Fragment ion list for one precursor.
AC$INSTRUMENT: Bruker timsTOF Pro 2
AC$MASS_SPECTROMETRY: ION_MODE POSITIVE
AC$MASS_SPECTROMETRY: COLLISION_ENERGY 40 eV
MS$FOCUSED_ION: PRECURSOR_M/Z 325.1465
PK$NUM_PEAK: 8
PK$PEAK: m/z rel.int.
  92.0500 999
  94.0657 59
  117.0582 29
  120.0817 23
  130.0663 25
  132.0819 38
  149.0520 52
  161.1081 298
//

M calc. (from [M+H]+): 325.1465 - 1.0073 = 324.1392 Da
Neutral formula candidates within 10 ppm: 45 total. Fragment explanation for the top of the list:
C15H18F2N4O2 -1.7 ppm, 100%
C18H17FN4O +1.8 ppm, 100%
C10H16N10O3 -4.5 ppm, 100%
C11H14F2N10 +6.6 ppm, 100%
Tie-break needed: C18H17FN4O = C10H16N10O3 on fragment coverage. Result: C18H17FN4O (+1.8 ppm, RDBE 12).
Sub-formulas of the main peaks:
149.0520 C8H6FN2+, loss of C10H12N2O
92.0500 C6H6N+, loss of C12H12FN3O
With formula C18H17FN4O, the structure that explains the spectrum is c1(CN(Cc2nc(-c3ccc(F)cc3)no2)C2CC2)cccnc1.
